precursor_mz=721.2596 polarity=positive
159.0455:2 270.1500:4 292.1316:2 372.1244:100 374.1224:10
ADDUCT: [2M+Na]+
FORMULA: C18H23NO4S
PRECURSOR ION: C36H46N2NaO8S2+
SMILES: Cc1c(C(=O)N(C)C2CCCCC2S(C)(=O)=O)oc2ccccc12
INSTRUMENT: Bruker timsTOF Pro 2
COLLISION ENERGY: 20/40/60 eV combined
CCS: 259.6
